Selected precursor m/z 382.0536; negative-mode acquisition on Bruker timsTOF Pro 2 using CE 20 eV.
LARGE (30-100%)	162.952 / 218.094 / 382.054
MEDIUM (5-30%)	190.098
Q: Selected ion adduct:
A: [M-H]-
Q: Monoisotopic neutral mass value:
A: 383.0604
Q: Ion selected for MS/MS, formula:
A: C17H15Cl2FN3O2-
Q: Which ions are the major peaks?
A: 218.094 C11H12N3O2-; 190.098 C10H12N3O-; 162.952 C6H2Cl2F-
Q: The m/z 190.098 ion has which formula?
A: C10H12N3O-
Q: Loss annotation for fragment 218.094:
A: C6H3Cl2F
Q: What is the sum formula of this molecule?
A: C17H16Cl2FN3O2
Q: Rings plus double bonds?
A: 10
Q: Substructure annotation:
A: amide, benzene ring, pyridine, morpholine, aryl fluoride, aryl chloride
Q: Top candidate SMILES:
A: O=C(NCc1ccnc(N2CCOCC2)c1)c1cc(F)c(Cl)cc1Cl
